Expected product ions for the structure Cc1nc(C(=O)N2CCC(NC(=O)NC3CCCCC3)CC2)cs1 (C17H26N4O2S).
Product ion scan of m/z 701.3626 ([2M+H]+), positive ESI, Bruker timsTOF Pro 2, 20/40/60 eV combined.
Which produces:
- 84.0801/6.2 C5H10N+
- 155.0279/2.8 C6H7N2OS+
- 209.0712/2.2
- 226.1019/52.4 C10H16N3OS+
- 252.0772/17.8
- 254.0752/3.0
- 351.1849/100.0 C17H27N4O2S+
CCS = 267.6
